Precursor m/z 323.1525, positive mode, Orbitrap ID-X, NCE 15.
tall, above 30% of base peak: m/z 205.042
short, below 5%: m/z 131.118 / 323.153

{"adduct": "[M+H]+", "neutral_mass": "322.1448", "candidate_formulas": "C17H23ClN2O2 (+1.3 ppm), C15H19FN4O3 (+3.4 ppm), C12H24Cl2N6 (+4.0 ppm); 19 CHNOPSFCl formulas within 5 ppm", "formula": "C17H23ClN2O2", "precursor_ion": "C17H24ClN2O2+", "fragments": "205.042 C12H10ClO+", "groups": "alcohol; secondary amine; benzene ring; furan; aryl chloride", "name": "1-{[2-({[5-(3-chloro-2-methylphenyl)furan-2-yl]methyl}amino)ethyl]amino}propan-2-ol", "smiles": "Cc1c(Cl)cccc1-c1ccc(CNCCNCC(C)O)o1"}
